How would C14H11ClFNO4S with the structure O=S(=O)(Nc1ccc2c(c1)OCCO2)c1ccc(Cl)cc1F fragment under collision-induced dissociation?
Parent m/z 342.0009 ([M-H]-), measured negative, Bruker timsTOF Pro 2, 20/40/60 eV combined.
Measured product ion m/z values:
> 30 %: [265.9693 / 293.9646 [C12H5ClNO4S-] / 313.9704 [C12H6ClFNO4S-] / 342.0014 [C14H10ClFNO4S-]]
5–30 %: [108.9856 [C6H2Cl-] / 128.9915 [C6H3ClF-] / 237.9738 / 291.9841 [C13H7ClNO3S-]]
CCS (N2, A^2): 173.6
